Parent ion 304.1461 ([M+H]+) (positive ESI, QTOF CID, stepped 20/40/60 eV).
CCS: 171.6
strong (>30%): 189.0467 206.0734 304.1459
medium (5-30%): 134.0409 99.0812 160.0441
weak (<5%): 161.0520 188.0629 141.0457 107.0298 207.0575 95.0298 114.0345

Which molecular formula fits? C16H18FN3O2. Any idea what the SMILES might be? CC1(NC(=O)c2ccn(-c3ccc(F)cc3)n2)CCCOC1.
